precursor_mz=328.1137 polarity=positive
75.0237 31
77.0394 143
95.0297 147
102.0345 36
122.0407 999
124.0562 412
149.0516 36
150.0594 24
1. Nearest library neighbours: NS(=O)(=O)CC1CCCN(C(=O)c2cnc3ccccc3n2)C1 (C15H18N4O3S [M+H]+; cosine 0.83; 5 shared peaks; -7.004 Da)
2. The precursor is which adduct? [M+H]+
3. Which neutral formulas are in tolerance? C19H15F2NO2 (-2.0 ppm), C14H18FN3O3S (+3.5 ppm), C10H18FN3O8 (-4.2 ppm), C13H17F4NO4 (-9.0 ppm), C11H20ClF2N5S (-9.7 ppm); 58 CHNOPSFCl formulas within 10 ppm
4. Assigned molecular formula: C14H18FN3O3S
5. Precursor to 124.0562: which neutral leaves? C7H12N2O3S
6. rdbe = 7
7. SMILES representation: CC(C)(C)c1nc(CN(c2ccccc2F)S(C)(=O)=O)no1
8. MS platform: Bruker timsTOF Pro 2
9. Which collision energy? 60 eV
10. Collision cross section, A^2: 167.8
